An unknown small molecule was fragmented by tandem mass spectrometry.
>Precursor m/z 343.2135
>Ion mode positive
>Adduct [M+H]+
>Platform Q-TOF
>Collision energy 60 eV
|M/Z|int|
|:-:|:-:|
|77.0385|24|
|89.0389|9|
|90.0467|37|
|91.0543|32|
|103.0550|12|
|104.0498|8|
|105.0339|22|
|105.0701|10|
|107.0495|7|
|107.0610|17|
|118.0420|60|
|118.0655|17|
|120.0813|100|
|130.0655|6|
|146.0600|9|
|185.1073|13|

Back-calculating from [M+H]+, 343.2135 - 1.0073 yields a neutral mass of 342.2062 Da.
Within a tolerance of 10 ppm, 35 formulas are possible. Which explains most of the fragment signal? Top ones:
C19H26N4O2 +1.9 ppm, 100%
C14H27ClN8 +4.4 ppm, 93%
C12H23FN10O +6.4 ppm, 97%
C16H30N4O2S -8.0 ppm, 96%
Preferred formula C19H26N4O2 -- +1.9 ppm, RDBE 9, strongest fragment support.
Explained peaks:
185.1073 C12H13N2+, loss of C7H14N2O2
120.0813 C8H10N+, loss of C11H17N3O2
118.0655 C8H8N+, loss of C11H19N3O2
107.0610 C6H7N2+, loss of C13H20N2O2
105.0339 C7H5O+, loss of C12H22N4O; benzoyl
103.0550 C8H7+, loss of C11H20N4O2
91.0543 C7H7+, loss of C12H20N4O2; benzyl/tropylium
90.0467 C7H6+, loss of C12H21N4O2
77.0385 C6H5+, loss of C13H22N4O2; phenyl
Explained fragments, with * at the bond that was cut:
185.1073 *c1ccc(Cn2nc(C)cc2C)cc1
107.0610 *Cn1nc(C)cc1C
105.0339 *C(=O)c1ccc(*)cc1
91.0543 *Cc1ccc(*)cc1
This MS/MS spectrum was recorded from Cc1cc(C)n(Cc2ccc(C(=O)NCC(=O)NC(C)(C)C)cc2)n1, which has the formula C19H26N4O2.
